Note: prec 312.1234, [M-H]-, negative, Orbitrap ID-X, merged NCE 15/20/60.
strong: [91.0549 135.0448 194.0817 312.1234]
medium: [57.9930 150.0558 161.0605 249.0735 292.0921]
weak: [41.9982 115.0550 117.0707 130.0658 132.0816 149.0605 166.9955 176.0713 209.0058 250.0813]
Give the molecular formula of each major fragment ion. 194.0817 C10H12NO3-, 161.0605 C10H9O2-, 135.0448 C8H7O2-, 91.0549 C7H7-, 57.9930 CNO2-. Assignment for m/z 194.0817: C10H12NO3-. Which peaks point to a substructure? 41.9982 = cyanate. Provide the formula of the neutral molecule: C18H19NO4. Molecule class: Phenylpropanoids and polyketides > Phenylpropanoic acids. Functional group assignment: carboxylic acid; amide; benzene ring. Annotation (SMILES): O=C(O)C(Cc1ccccc1)CN(O)C(=O)Cc1ccccc1. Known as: CPA inhibitor.
